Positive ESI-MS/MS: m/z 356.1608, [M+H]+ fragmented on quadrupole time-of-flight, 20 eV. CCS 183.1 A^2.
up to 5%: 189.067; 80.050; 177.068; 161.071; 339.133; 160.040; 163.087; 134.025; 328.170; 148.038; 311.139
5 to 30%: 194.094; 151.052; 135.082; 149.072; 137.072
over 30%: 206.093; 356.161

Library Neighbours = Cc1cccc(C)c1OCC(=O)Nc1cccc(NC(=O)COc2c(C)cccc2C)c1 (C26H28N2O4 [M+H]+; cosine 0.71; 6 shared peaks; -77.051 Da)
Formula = C19H21N3O4
Fragments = 206.093 C10H12N3O2+, 194.094 C9H12N3O2+, 151.052 C7H7N2O2+
Smiles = Cc1ccc(OCC(=O)N2CC3CC2C3c2ocnc2C(N)=O)cc1C
